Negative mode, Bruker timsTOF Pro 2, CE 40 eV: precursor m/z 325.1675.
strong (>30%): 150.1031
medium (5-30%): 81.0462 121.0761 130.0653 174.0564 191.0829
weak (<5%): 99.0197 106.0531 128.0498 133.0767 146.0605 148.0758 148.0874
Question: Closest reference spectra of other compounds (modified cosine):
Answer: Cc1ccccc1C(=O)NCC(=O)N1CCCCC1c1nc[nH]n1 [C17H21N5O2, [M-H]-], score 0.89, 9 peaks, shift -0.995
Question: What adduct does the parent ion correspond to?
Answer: [M-H]-
Question: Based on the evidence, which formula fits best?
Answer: C18H22N4O2
Question: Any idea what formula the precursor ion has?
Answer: C18H21N4O2-
Question: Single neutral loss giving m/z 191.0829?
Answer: C8H10N2
Question: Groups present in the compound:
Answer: amide, benzene ring, piperidine, pyrazole
Question: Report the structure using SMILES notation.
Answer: Cc1ccccc1C(=O)NCC(=O)N1CCCC(c2ccn[nH]2)C1
